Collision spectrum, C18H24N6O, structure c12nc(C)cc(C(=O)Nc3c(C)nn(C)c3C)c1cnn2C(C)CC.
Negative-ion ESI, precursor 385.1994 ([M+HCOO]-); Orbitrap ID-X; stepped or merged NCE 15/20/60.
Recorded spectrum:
big peaks (>30%)	339.194
mid-size peaks (5-30%)	44.998	97.077	188.119
small peaks (<5%)	87.008	131.048	132.056
